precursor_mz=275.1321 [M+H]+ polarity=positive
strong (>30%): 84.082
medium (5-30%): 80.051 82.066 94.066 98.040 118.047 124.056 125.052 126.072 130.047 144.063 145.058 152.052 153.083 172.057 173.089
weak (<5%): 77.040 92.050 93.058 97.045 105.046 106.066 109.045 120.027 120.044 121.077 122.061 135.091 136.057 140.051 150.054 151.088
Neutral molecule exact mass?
274.1241
Anyone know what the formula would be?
C11H16F2N4O2
Fragment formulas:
84.082 C5H10N+; 82.066 C5H8N+
Best-matching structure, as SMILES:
CCOC(=O)c1nnn(C2CCNCC2)c1C(F)F
Instrument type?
Bruker timsTOF Pro 2
Collision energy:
40 eV
CCS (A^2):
164.1
